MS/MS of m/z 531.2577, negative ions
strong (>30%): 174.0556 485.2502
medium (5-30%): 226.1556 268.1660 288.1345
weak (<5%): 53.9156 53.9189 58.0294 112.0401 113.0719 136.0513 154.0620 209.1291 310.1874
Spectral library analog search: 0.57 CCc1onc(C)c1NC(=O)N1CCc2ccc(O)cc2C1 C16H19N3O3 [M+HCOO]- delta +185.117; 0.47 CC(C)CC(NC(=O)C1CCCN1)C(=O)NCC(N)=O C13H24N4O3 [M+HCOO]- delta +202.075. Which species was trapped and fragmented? [M+HCOO]-. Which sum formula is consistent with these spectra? C24H34N6O5. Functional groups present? amide; guanidine; benzene ring. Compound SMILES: CC(=O)NC(CC(C)C)C(=O)NC(CCCN=C(N)N)C(=O)Nc1ccc2c(C)cc(=O)oc2c1. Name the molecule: Ac-Leu-Arg-AMC. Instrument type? Orbitrap ID-X, MSn scans merged into one pseudo-MS2. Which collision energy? stepped or merged NCE 15/20/40/60.
